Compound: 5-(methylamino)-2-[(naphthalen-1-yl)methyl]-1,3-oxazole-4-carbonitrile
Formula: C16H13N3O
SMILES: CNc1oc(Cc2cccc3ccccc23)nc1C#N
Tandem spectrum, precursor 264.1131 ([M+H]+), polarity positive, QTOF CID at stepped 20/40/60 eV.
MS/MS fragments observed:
115.055 (6), 136.051 (100), 141.071 (15), 264.114 (5)
